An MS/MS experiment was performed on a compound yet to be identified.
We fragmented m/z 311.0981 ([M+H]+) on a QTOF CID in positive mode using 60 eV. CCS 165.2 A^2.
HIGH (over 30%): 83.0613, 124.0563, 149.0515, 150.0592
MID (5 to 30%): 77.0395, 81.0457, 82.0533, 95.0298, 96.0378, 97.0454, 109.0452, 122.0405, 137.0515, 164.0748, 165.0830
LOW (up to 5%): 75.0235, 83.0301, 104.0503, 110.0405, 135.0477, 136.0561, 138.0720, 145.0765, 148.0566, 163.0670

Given [M+H]+, one obtains M = 311.0981 - 1.0073 = 310.0908 Da.
Within 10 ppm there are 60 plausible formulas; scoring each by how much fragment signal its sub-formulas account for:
C21H11FN2 +0.6 ppm, 100%
C13H12F6N2 +1.1 ppm, 100%
C11H9F3N8 +1.9 ppm, 100%
C13H15FN4O2S +2.7 ppm, 100%
C13H15FN4O2S or C21H11FN2? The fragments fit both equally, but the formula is C13H15FN4O2S (+2.7 ppm, RDBE 8).
Here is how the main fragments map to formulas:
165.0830 C9H10FN2+, loss of C4H6N2O2S
149.0515 C8H6FN2+, loss of C5H10N2O2S
124.0563 C7H7FN+, loss of C6H9N3O2S
97.0454 C6H6F+, loss of C7H10N4O2S
83.0613 C4H7N2+, loss of C9H9FN2O2S
Substructure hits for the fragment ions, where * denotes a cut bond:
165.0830 *N1CCN(C)c2ccc(F)cc21
149.0515 *N1CCN(*)c2cc(F)ccc21
124.0563 *c1cc(F)ccc1N(*)C
97.0454 *c1ccc(F)cc1*
The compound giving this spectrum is 6-fluoro-1-methyl-4-[(1-methyl-1H-imidazol-4-yl)sulfonyl]-1,2,3,4-tetrahydroquinoxaline, C13H15FN4O2S, SMILES CN1CCN(S(=O)(=O)c2cn(C)cn2)c2cc(F)ccc21.
